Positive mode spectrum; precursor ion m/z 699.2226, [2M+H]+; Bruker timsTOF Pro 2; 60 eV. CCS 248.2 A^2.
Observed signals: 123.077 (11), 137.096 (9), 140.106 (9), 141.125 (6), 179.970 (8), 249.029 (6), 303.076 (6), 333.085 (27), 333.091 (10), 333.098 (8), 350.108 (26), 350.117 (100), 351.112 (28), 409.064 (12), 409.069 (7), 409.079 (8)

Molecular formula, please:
C14H18F3N3O2S
Proposed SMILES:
NCC1CN(C(=O)c2csc(C(F)(F)F)n2)CC12CCOCC2
